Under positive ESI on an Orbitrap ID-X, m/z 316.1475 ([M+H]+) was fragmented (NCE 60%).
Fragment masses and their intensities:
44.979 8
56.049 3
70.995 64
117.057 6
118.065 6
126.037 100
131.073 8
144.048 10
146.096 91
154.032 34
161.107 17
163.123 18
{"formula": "C17H21N3OS", "smiles": "CCc1nc(CC(=O)N2CCC(c3ccccn3)CC2)cs1"}
